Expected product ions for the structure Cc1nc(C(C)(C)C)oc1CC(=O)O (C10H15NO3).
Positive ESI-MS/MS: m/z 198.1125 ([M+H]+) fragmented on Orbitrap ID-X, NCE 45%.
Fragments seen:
142.0496:999[C6H8NO3+] 183.0888:354[C9H13NO3+] 198.1123:312[C10H16NO3+] 96.0440:203[C5H6NO+] 57.0696:182[C4H9+] 168.0653:174[C8H10NO3+] 97.0519:171[C5H7NO+] 138.0911:165[C8H12NO+] 68.0492:131[C4H6N+] 182.0810:112[C9H12NO3+] 55.0176:61 153.1145:56[C9H15NO+] 124.0389:39[C6H6NO2+]
